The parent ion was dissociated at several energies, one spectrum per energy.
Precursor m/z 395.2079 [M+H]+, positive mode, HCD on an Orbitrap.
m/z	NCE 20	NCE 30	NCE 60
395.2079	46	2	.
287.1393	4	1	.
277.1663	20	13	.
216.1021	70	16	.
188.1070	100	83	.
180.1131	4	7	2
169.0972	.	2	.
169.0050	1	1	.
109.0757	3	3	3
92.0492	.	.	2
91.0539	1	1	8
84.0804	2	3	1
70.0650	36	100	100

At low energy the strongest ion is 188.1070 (C12H14NO+), but at high energy 70.0650 (C4H8N+) outgrows it.
1. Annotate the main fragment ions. 277.1663 C14H21N4O2+; 216.1021 C13H14NO2+; 188.1070 C12H14NO+; 70.0650 C4H8N+
2. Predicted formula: C22H26N4O3
3. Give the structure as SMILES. O=C(CCNC(=O)C1CCCN1C(=O)Cc1ccccc1)NCc1cccnc1
